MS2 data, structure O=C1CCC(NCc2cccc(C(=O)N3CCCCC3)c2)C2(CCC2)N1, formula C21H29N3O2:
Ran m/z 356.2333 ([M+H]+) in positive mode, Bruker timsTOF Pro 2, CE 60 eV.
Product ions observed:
65.039 (5, C5H5+), 77.039 (4, C6H5+), 82.066 (7, C5H8N+), 84.081 (3, C5H10N+), 91.055 (100, C7H7+), 94.065 (4, C6H8N+), 96.082 (3, C6H10N+), 98.060 (3, C5H8NO+), 106.066 (2, C7H8N+), 110.097 (3, C7H12N+), 119.050 (81, C8H7O+), 128.063 (3, C10H8+), 129.070 (4, C10H9+), 134.060 (6, C8H8NO+), 138.091 (3, C8H12NO+)
